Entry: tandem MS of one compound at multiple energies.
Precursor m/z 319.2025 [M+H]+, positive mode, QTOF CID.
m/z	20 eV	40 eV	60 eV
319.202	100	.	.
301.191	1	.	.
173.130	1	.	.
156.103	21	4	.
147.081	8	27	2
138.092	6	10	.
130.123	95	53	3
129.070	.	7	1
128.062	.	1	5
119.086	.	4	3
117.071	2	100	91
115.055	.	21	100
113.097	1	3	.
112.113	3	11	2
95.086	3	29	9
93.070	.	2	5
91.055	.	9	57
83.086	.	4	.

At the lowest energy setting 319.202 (C18H27N2O3+) is the base peak; at the highest, 115.055 (C9H7+) is.
{"fragments": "156.103 C8H14NO2+; 147.081 C10H11O+; 138.092 C8H12NO+; 130.123 C7H16NO+; 117.071 C9H9+; 115.055 C9H7+; 112.113 C7H14N+; 95.086 C7H11+", "formula": "C18H26N2O3", "smiles": "N1(C(=O)NCc2cccc3c2CCOC3)CCC(CO)C1CC"}
